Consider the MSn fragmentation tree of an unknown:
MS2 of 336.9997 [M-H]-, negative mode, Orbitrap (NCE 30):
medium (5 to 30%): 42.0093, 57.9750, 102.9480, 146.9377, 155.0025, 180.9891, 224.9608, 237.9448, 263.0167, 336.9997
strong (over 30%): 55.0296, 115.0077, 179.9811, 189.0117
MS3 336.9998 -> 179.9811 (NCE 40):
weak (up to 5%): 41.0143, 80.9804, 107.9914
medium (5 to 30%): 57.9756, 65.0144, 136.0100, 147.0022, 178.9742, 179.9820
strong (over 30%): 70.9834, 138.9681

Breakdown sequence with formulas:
C11H9N6OS3- -(C4H5N4OS)-> C7H4N2S2-
Top-ranked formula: C11H10N6OS3. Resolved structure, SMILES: Cn1nnnc1SCC(=O)Nc1nc(-c2cccs2)cs1.
